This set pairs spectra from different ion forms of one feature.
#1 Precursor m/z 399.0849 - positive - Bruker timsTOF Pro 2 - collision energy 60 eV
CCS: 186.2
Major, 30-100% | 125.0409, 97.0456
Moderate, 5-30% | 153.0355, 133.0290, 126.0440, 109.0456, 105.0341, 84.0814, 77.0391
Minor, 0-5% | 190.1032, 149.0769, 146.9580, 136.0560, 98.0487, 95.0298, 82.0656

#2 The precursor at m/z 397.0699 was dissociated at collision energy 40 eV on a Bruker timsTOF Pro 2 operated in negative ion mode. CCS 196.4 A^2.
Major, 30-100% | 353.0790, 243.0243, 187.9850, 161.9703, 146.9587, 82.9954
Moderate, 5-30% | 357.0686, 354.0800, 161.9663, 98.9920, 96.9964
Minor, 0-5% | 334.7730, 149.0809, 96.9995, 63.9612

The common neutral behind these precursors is 398.0776 from 399.0849 as [M+H]+, 398.0772 from 397.0699 as [M-H]-.
Question: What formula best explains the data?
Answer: C17H19FN2O4S2
Question: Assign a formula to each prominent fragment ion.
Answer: from the [M-H]- precursor, 353.0790 C16H18FN2O2S2-; 187.9850 C6H6NO2S2-; 82.9954 C4H3S-; 63.9612 O2S-
Question: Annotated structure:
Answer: O=C(O)C(c1ccccc1F)N1CCC(NS(=O)(=O)c2cccs2)CC1
